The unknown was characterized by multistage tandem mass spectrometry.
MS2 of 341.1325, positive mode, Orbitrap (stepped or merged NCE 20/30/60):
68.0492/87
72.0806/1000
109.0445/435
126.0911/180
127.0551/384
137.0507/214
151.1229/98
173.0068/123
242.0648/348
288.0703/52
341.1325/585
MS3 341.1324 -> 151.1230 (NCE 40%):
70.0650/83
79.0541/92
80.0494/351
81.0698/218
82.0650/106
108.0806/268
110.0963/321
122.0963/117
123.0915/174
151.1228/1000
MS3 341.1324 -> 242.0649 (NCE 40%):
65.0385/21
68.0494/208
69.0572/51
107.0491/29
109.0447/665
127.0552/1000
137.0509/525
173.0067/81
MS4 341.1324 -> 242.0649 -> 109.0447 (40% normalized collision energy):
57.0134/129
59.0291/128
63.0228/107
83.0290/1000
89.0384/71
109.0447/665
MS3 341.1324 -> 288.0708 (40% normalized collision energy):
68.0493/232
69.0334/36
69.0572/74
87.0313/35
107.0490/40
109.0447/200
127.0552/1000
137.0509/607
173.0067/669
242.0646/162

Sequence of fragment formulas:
C16H22FN2O3S+ -(C7H7FO3S)-> C9H15N2+
C16H22FN2O3S+ -(C5H9NO)-> C11H13FNO2S+ -(C4H7NO2S)-> C7H6F+
C16H22FN2O3S+ -(CH8FN)-> C15H14NO3S+
1. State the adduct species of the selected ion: [M+H]+
2. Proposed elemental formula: C16H21FN2O3S
3. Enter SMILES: C1CCCN1C(=O)C1CCN(S(=O)(=O)c2cc(C)cc(F)c2)C1
